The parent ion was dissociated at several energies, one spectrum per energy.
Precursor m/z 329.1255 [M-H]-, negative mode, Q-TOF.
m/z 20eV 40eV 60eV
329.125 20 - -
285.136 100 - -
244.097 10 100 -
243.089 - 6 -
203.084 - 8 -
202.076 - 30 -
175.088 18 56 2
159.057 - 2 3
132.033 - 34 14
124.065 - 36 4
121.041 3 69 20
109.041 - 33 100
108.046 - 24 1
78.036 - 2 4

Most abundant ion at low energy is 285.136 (C15H17N4O2-); at high energy it is 109.041 (C5H5N2O-).
fragments: 285.136 C15H17N4O2-, 202.076 C11H10N2O2-, 175.088 C10H11N2O-, 132.033 C7H4N2O-, 124.065 C6H8N2O-, 121.041 C6H5N2O-, 109.041 C5H5N2O-, 108.046 C6H6NO-
formula: C16H18N4O4
smiles: CC(C)C(NC(=O)c1ccc(C(=O)O)cn1)c1nc(C2CC2)no1
